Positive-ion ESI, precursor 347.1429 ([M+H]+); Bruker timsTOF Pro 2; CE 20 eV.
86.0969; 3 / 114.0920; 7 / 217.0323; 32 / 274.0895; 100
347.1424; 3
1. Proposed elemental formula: C18H22N2O3S
2. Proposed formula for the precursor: C18H23N2O3S+
3. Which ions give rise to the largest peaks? 274.0895 C15H16NO2S+, 217.0323 C12H9O2S+, 114.0920 C6H12NO+, 86.0969 C5H12N+
4. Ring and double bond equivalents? 9
5. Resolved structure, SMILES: CN(C)C(=O)C(C)(C)NS(=O)(=O)c1ccccc1-c1ccccc1
